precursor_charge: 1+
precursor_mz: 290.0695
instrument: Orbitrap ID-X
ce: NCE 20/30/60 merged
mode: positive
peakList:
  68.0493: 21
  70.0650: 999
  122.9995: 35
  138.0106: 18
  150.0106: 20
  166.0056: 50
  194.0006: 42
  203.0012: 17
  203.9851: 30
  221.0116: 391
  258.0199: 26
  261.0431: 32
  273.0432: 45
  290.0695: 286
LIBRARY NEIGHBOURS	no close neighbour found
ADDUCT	[M+H]+
NEUTRAL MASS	289.0618
CANDIDATE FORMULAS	C9H9F2N5O4 (-0.1 ppm), C14H12ClN3O2 (+1.5 ppm), C9H17F2NO3S2 (+1.5 ppm), C11H16Cl2F3N (+3.6 ppm); 21 CHNOPSFCl formulas within 5 ppm
FORMULA	C14H12ClN3O2
PRECURSOR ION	C14H13ClN3O2+
DIAGNOSTIC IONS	70.0650 = pyrrolinium (proline/pyrrolidine immonium)
RDBE	10
CLASS	Organoheterocyclic compounds > Benzofurans
SMILES	O=c1nc(C2CCCN2)[nH]c2c1oc1ccc(Cl)cc12
